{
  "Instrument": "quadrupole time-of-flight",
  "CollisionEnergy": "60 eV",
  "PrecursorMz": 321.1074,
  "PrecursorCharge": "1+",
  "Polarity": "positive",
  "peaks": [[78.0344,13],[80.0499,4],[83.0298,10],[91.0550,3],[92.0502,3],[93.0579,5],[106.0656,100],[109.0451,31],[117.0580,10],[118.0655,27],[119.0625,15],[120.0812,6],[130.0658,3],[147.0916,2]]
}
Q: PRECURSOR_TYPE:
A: [M+H]+
Q: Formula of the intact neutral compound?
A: C16H17FN2O2S
Q: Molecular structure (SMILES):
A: Cc1cc(F)ccc1S(=O)(=O)N1CCC(c2ccccn2)C1
